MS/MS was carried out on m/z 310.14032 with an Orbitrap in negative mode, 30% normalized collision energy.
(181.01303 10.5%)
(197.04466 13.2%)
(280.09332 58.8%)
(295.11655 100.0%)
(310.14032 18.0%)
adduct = [M-H]-
formula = C14H21N3O5
precursor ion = C14H20N3O5-
class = Benzenoids > Benzene and substituted derivatives > Benzoic acids and derivatives
np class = Shikimates and Phenylpropanoids > Phenolic acids (C6-C1) > Simple phenolic acids
name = Leonurine
smiles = COc1cc(C(=O)OCCCCN=C(N)N)cc(OC)c1O
